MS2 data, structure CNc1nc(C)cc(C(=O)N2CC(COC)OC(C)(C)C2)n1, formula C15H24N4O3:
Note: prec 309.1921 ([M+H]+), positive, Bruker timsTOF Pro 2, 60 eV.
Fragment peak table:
abundant (> 30 %): 81.045 / 95.061 [C5H7N2+] / 122.072 [C6H8N3+]
less abundant (5–30 %): 78.034 [C5H4N+] / 80.050 [C5H6N+] / 84.081 [C5H10N+] / 124.088 [C6H10N3+]
low abundance (≤ 5 %): 68.050 [C4H6N+] / 77.039 / 97.076 / 105.046 [C6H5N2+] / 107.048 [C7H7O+] / 110.098 [C7H12N+] / 150.104 / 151.111 / 160.088 [C9H10N3+]
